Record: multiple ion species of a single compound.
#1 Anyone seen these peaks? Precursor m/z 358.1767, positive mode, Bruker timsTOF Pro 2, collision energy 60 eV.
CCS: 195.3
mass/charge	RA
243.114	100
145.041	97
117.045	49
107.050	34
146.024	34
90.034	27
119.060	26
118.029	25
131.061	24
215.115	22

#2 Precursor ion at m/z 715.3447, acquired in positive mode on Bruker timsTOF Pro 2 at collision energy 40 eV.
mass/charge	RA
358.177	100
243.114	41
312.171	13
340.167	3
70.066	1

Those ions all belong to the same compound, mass 357.1694 from 358.1767 as [M+H]+, 357.1687 from 715.3447 as [2M+H]+.
- Identify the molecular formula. C19H23N3O4
- Which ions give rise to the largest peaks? from the [M+H]+ precursor, 243.114 C14H15N2O2+; 146.024 C8H4NO2+; 145.041 C8H5N2O+; 117.045 C7H5N2+; 107.050 C7H7O+
- Give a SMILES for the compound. CC(C)(C)Cc1nc(-c2cccc(C(=O)N3CCCC3C(=O)O)c2)no1
- Compound: 1-{3-[5-(2,2-dimethylpropyl)-1,2,4-oxadiazol-3-yl]benzoyl}pyrrolidine-2-carboxylic acid
